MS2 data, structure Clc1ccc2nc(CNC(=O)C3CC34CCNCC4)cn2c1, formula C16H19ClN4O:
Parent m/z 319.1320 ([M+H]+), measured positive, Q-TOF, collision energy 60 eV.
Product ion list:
- high (30-100%): 139.0063; 165.0219
- mid (5-30%): 77.0389; 79.0546; 81.0702; 91.0544; 94.0653; 109.0651; 111.9948
- low (0-5%): 110.0969
CCS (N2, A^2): 179.3
